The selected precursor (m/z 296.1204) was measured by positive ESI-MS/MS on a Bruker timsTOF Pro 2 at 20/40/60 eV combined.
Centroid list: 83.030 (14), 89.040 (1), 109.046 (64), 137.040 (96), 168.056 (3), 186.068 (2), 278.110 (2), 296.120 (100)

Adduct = [M+H]+
Formula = C17H14FN3O
Smiles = Cc1cc(C(=O)Nc2c[nH]nc2-c2ccccc2)ccc1F
